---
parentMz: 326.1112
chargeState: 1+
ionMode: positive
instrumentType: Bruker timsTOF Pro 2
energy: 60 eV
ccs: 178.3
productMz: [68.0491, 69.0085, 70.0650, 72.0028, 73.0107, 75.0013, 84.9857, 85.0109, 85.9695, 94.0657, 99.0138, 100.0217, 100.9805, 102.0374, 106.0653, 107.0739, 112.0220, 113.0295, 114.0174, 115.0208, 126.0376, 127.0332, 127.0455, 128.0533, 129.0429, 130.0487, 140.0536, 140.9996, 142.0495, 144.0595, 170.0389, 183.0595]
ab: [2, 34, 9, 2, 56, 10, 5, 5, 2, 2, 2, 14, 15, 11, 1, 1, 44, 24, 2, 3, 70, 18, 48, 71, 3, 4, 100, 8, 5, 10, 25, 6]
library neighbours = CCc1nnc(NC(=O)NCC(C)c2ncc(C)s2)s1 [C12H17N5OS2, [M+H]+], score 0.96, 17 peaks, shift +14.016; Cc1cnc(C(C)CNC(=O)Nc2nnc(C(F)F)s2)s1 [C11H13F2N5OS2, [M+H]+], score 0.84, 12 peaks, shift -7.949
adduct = [M+H]+
neutral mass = 325.1031
candidate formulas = C15H14F3N3O2 (+0.3 ppm), C9H16FN5O7 (+1.7 ppm), C13H19N5OS2 (+2.5 ppm), C18H16FN3S (-3.0 ppm); 59 CHNOPSFCl formulas within 10 ppm
formula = C13H19N5OS2
fragments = 140.0536 C7H10NS+, 128.0533 C6H10NS+, 126.0376 C6H8NS+
smiles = n1nc(NC(=O)NCC(C)c2ncc(C)s2)sc1CCC
